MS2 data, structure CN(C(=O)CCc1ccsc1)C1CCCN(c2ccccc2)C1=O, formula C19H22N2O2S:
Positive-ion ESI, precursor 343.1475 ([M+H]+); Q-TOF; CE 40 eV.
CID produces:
84.081 = 41%
97.011 = 9%
111.027 = 6%
146.097 = 100%
187.123 = 11%
205.134 = 9%
